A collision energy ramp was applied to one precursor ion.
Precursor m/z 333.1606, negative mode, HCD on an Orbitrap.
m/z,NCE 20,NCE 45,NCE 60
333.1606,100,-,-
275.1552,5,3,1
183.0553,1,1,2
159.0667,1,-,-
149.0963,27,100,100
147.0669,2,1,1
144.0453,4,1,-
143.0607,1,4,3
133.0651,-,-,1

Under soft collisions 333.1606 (C21H21N2O2-) leads; under hard collisions 149.0963 (C10H13O-) leads.
Precursor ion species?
[M-H]-
Fragment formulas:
149.0963 C10H13O-
Elemental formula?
C21H22N2O2
Translate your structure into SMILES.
Cc1ccc(C(C)C)c(OCC(=O)Nc2cccc3ncccc23)c1
